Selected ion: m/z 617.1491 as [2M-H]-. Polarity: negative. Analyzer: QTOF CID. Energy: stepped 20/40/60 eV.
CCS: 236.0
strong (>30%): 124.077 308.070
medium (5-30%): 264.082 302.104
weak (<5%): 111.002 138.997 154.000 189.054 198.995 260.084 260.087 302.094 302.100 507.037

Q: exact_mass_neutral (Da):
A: 309.0783
Q: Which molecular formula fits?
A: C13H15N3O4S
Q: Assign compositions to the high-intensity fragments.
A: 124.077 C7H10NO-
Q: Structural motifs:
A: carboxylic acid, amide, thiazole
Q: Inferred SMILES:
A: CC(C)(C)c1cc(C(=O)NCc2nc(C(=O)O)cs2)no1
